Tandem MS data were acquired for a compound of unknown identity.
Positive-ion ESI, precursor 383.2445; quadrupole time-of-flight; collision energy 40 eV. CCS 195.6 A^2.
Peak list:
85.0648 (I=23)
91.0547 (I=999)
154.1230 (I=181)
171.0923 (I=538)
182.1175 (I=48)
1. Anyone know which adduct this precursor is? [M+H]+
2. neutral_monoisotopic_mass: 382.2369
3. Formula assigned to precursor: C22H31N4O2+
4. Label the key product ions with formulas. 182.1175 C10H16NO2+, 171.0923 C11H11N2+, 154.1230 C9H16NO+, 91.0547 C7H7+
5. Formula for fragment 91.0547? C7H7+
6. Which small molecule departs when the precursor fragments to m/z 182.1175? C12H15N3
7. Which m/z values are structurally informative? 91.0547 = benzyl/tropylium
8. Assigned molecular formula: C22H30N4O2
9. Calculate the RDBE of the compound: 10
10. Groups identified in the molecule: amide, benzene ring, pyrrolidine, pyrazole
11. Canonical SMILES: CN(Cc1cnn(Cc2ccccc2)c1)C(=O)C1CCCN1C(=O)C(C)(C)C
